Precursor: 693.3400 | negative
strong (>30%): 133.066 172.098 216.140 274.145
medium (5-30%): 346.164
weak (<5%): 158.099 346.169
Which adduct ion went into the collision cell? [2M-H]-. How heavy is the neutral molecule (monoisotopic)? 347.1733. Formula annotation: C19H25NO5. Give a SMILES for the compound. O=C(O)CCN(C(=O)COc1ccc2c(c1)CCC2)C1CCOCC1. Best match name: 3-[2-(2,3-dihydro-1H-inden-5-yloxy)-N-(oxan-4-yl)acetamido]propanoic acid. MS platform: Bruker timsTOF Pro 2. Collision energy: 60 eV. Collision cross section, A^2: 261.9.
